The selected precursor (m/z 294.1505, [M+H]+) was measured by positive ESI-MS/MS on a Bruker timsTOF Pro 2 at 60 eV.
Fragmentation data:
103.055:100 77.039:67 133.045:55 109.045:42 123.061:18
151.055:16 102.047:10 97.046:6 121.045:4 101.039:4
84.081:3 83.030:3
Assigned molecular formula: C16H20FNO3
Contained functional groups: carboxylic acid; amide; benzene ring; piperidine; aryl fluoride
Compound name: 2-[1-(2-ethyl-5-fluorobenzoyl)piperidin-2-yl]acetic acid
Please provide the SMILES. CCc1ccc(F)cc1C(=O)N1CCCCC1CC(=O)O
